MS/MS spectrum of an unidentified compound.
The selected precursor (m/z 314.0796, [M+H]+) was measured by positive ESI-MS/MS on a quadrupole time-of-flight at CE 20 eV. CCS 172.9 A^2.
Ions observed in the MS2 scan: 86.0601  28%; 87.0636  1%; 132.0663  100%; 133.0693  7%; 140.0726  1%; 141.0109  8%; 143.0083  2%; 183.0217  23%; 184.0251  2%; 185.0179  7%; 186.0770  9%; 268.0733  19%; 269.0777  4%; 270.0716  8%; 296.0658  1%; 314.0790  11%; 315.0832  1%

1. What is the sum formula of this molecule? C14H16ClNO5
2. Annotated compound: 4-[3-(3-chlorophenoxy)propanoyl]morpholine-3-carboxylic acid
3. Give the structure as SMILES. O=C(O)C1COCCN1C(=O)CCOc1cccc(Cl)c1
